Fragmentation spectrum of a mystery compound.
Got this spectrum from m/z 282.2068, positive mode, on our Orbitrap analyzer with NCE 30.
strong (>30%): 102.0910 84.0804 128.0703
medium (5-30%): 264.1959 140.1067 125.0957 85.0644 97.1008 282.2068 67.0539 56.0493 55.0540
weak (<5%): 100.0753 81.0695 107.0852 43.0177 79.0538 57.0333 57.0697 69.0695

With [M+H]+ as the ion type, we get M = 282.2068 - 1.0073 = 281.1995.
There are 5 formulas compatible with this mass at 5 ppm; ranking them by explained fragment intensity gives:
C16H27NO3 +1.5 ppm, 100%
C9H27N7OS -0.9 ppm, 77%
C13H28FNO4 -2.5 ppm, 37%
C14H29F2NS +2.3 ppm, 34%
Annotation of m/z 128.0703 as C6H10NO2+ requires C16H27NO3; C9H27N7OS cannot supply it.
best_formula=C16H27NO3 ppm_error=+1.5 rdbe=4
Working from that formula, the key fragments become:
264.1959 C16H26NO2+, loss of water (H2O)
140.1067 C8H14NO+, loss of C8H14O2
128.0703 C6H10NO2+, loss of C10H18O
125.0957 C8H13O+, loss of C8H15NO2
102.0910 C5H12NO+, loss of C11H16O2
85.0644 C5H9O+, loss of C11H19NO2
84.0804 C5H10N+, loss of C11H18O3
Substructures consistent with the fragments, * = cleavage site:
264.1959 *CC1CCCN1C(=O)C(C)C(=O)CCCCC=CC
140.1067 *CC1CCCN1C(=O)C(*)C
128.0703 *C(=O)N1CCCC1CO
125.0957 *C(=O)CCCCC=CC
All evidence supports C16H27NO3 with the connectivity CC=CCCCCC(=O)C(C)C(=O)N1CCCC1CO.
Anyone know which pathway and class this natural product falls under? Alkaloids / Ornithine alkaloids
